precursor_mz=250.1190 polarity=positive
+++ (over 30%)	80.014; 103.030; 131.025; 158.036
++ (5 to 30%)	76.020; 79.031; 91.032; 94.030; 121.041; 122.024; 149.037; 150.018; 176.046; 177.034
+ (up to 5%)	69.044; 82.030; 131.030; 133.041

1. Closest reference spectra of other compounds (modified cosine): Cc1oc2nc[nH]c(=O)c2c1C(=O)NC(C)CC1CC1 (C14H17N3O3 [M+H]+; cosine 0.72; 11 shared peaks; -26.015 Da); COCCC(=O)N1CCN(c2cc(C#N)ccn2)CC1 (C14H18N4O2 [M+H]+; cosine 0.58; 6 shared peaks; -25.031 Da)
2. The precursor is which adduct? [M+H]+
3. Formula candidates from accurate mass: C12H15N3O3 (+1.5 ppm), C7H16ClN7O (+5.0 ppm), C11H20ClNO3 (-5.8 ppm), C10H12FN7 (-8.4 ppm), C12H15F4N (-9.4 ppm); 10 CHNOPSFCl formulas within 10 ppm
4. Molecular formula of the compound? C12H15N3O3
5. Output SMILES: C(=O)(NCC(C)C)c1c(C)oc2nc[nH]c(=O)c12
6. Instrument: Bruker timsTOF Pro 2
7. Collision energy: 60 eV
8. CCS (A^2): 153.9
